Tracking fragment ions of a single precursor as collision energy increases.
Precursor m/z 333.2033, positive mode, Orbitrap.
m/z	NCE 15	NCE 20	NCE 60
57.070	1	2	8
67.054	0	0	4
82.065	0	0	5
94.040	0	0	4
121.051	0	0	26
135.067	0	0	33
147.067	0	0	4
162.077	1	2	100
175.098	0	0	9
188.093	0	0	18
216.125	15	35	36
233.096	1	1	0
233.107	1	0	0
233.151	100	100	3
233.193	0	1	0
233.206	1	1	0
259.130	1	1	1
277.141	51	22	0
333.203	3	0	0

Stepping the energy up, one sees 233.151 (C11H17N6+) lose its lead to 162.077 (C7H8N5+).
Determine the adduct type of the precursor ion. [M+H]+. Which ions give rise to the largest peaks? 277.141 C12H17N6O2+; 233.151 C11H17N6+; 216.125 C11H14N5+; 188.093 C9H10N5+; 162.077 C7H8N5+; 135.067 C6H7N4+; 121.051 C5H5N4+. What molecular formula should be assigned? C16H24N6O2. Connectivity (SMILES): Cc1nnc2c(N3CCC(NC(=O)OC(C)(C)C)CC3)nccn12.
